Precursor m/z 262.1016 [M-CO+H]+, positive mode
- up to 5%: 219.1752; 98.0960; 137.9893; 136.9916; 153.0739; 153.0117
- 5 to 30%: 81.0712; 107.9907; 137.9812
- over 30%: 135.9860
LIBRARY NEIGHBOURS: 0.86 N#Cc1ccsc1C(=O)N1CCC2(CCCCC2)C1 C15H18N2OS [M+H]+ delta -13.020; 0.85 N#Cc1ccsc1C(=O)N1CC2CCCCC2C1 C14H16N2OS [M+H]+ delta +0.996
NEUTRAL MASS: 289.0885
CANDIDATE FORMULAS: C14H12F5N (+0.9 ppm), C14H15N3O2S (+2.6 ppm), C19H12FNO (-3.6 ppm), C13H20ClNO2S (-3.8 ppm); 39 CHNOPSFCl formulas within 10 ppm
FORMULA: C14H15N3O2S
PRECURSOR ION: C13H16N3OS+
SMILES: N#Cc1csc(C(=O)N2CC(=O)NC3CCCCC32)c1
INSTRUMENT: Bruker timsTOF Pro 2
COLLISION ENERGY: 40 eV
CCS: 164.8
